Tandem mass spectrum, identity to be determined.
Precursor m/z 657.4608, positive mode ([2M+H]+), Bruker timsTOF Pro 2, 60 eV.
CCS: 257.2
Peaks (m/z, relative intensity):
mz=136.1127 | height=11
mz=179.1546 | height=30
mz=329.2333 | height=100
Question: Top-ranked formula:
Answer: C19H28N4O
Question: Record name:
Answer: 8-methyl-11-[3-(1-methylcyclopropyl)-1H-pyrazole-5-carbonyl]-8,11-diazatricyclo[4.3.3.0,1,6]dodecane
Question: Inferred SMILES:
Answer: CN1CC23CCCCC2(C1)CN(C(=O)c1cc(C2(C)CC2)n[nH]1)C3
